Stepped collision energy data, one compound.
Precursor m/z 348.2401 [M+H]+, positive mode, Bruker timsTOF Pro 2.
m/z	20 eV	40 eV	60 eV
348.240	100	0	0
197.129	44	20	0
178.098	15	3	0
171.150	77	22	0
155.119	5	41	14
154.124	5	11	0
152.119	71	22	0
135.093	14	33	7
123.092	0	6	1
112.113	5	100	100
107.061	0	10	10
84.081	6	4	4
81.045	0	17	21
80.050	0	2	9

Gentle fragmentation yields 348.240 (C18H30N5O2+) as the main ion, while stronger fragmentation makes 112.113 (C7H14N+) the main ion.
FRAGMENTS	197.129 C10H17N2O2+, 178.098 C9H12N3O+, 171.150 C9H19N2O+, 155.119 C8H15N2O+, 154.124 C9H16NO+, 152.119 C8H14N3+, 135.093 C8H11N2+, 112.113 C7H14N+
FORMULA	C18H29N5O2
SMILES	CC(=O)N1CCC(CCNC(=O)N2CCCCC2c2cn[nH]c2)CC1
